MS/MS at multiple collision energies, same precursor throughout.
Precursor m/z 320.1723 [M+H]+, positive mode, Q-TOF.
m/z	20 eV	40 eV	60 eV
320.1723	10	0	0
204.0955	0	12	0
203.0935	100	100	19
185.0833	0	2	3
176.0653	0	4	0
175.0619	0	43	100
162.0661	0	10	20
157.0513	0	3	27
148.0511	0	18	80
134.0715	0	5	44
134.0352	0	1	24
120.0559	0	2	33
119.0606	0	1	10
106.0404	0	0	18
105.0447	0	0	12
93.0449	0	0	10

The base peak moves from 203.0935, C10H11N4O+, at the lowest energy to 175.0619, C8H7N4O+, at the highest.
{"fragments": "203.0935 C10H11N4O+; 175.0619 C8H7N4O+; 162.0661 C8H8N3O+; 157.0513 C8H5N4+; 148.0511 C7H6N3O+; 134.0715 C7H8N3+; 134.0352 C6H4N3O+", "formula": "C15H21N5O3", "name": "2-(1-{1'-ethyl-1-methyl-1H,1'H-[3,4'-bipyrazol]-4-yl}-N-propylformamido)acetic acid", "smiles": "CCCN(CC(=O)O)C(=O)c1cn(C)nc1-c1cnn(CC)c1"}
